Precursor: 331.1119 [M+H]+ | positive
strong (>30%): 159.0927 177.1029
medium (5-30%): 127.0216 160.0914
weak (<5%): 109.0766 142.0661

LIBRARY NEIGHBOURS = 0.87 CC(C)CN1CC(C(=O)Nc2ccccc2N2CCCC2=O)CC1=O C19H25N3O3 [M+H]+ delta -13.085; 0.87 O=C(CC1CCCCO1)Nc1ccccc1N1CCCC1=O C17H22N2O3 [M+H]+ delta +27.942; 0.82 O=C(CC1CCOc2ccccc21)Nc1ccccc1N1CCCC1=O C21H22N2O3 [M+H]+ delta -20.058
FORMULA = C17H18N2O3S
FRAGMENTS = 177.1029 C10H13N2O+; 159.0927 C10H11N2+; 127.0216 C6H7OS+
NAME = 2-[(2-methylfuran-3-yl)sulfanyl]-N-[2-(2-oxopyrrolidin-1-yl)phenyl]acetamide
SMILES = Cc1occc1SCC(=O)Nc1ccccc1N1CCCC1=O
INSTRUMENT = Bruker timsTOF Pro 2
COLLISION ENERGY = 40 eV
CCS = 171.3
